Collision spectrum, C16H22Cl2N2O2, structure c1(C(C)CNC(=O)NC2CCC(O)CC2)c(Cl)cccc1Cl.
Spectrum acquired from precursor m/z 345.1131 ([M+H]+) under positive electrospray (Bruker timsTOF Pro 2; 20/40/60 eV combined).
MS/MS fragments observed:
peak_mz=79.0553, relInt=4, id=C6H7+;
peak_mz=81.0709, relInt=12, id=C6H9+;
peak_mz=98.0971, relInt=4, id=C6H12N+;
peak_mz=116.1076, relInt=3, id=C6H14NO+;
peak_mz=123.0003, relInt=3, id=C7H4Cl+;
peak_mz=158.9770, relInt=100, id=C7H5Cl2+;
peak_mz=187.0084, relInt=6, id=C9H9Cl2+;
peak_mz=204.0349, relInt=9, id=C9H12Cl2N+;
peak_mz=247.0407, relInt=16, id=C10H13Cl2N2O+;
peak_mz=327.1038, relInt=2, id=C16H21Cl2N2O+;
peak_mz=345.1140, relInt=86, id=C16H23Cl2N2O2+
Ion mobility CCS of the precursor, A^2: 177.0
